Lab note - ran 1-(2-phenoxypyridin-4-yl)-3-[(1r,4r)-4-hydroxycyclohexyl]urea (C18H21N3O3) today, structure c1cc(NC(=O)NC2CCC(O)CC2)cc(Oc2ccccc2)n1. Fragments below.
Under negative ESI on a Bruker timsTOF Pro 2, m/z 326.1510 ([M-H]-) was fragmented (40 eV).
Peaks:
+++ (over 30%): m/z 144.0455 185.0721 [C11H9N2O-]
++ (5 to 30%): m/z 93.0349 [C6H5O-] 116.0510 118.0672 142.0667 [C10H8N-] 143.0621
+ (up to 5%): m/z 65.9988 [C3NO-] 92.0513 [C6H6N-] 120.0447 [C7H6NO-] 141.0454
Collision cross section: 191.7
